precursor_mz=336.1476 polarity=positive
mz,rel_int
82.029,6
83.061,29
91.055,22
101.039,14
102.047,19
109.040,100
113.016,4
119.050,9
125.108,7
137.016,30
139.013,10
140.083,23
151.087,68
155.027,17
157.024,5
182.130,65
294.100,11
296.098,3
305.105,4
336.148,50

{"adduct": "[M+H]+", "formula": "C17H22ClN3O2", "fragments": "182.130 C9H16N3O+; 151.087 C8H11N2O+; 140.083 C6H10N3O+; 137.016 C8H6Cl+; 109.040 C5H5N2O+; 102.047 C8H6+; 91.055 C7H7+; 83.061 C4H7N2+", "rdbe": "8", "smiles": "Cc1nn(C(C)C)cc1C(=O)N(C)C(CO)c1ccc(Cl)cc1", "instrument": "Bruker timsTOF Pro 2", "collision_energy": "20/40/60 eV combined", "ccs": "183.9"}
